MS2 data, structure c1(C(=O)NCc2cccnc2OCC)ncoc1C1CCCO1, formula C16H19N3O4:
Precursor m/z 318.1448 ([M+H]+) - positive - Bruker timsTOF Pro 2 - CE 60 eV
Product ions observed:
80.0503 <100> [C5H6N+]
108.0451 <94> [C6H6NO+]
92.0502 <27> [C6H6N+]
78.0347 <17> [C5H4N+]
136.0765 <6> [C8H10NO+]
96.0083 <2> [C4H2NO2+]
96.0449 <2> [C5H6NO+]
Ion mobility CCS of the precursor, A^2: 173.0
